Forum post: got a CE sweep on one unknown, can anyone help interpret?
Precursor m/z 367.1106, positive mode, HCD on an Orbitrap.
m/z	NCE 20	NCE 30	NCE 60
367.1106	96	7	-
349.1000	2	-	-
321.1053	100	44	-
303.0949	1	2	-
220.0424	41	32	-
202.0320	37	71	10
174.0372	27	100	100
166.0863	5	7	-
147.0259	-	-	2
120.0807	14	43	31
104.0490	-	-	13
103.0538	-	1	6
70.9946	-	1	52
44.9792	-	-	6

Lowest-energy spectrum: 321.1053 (C19H17N2OS+) on top. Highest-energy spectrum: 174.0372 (C10H8NS+) on top.
adduct	[M+H]+
formula	C20H18N2O3S
smiles	O=C(Cc1csc(-c2ccccc2)n1)NC(Cc1ccccc1)C(=O)O
